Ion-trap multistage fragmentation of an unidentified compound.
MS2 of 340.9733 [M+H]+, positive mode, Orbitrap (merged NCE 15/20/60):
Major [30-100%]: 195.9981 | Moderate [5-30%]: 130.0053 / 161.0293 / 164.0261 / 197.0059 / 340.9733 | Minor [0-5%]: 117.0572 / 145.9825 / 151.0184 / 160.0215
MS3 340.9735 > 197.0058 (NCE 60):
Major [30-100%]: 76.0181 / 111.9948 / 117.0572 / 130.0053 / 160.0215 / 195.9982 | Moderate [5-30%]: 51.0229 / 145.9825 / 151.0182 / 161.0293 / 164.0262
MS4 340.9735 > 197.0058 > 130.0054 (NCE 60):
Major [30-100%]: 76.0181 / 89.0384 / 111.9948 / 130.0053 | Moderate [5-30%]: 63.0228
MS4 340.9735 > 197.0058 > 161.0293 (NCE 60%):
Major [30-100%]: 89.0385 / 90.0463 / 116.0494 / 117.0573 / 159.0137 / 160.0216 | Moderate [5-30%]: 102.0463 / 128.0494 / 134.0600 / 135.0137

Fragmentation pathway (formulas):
C14H11Cl2N2S2+ -(C5H3ClNS)-> C9H8ClNS+ -(ClH)-> C9H7NS+
{"formula": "C14H10Cl2N2S2", "smiles": "Clc1ccc(SCC#CCSc2ccc(Cl)cn2)nc1"}
